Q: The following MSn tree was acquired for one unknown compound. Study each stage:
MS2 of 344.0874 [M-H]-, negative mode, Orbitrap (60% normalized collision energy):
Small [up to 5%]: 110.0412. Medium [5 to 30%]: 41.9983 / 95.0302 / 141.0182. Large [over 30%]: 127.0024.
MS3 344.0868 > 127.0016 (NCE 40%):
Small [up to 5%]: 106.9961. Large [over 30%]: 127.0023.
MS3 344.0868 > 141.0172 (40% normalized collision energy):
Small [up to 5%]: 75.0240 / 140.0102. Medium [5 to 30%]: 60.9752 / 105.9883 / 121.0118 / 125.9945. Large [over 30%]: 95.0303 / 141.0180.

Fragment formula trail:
C17H15FN3O2S- -(C11H11N3O2)-> C6H4FS-
C17H15FN3O2S- -(C10H9N3O2)-> C7H6FS-
Based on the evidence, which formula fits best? C17H16FN3O2S. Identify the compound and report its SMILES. Cn1nccc1-c1ccc(CNC(=O)CSc2ccc(F)cc2)o1.
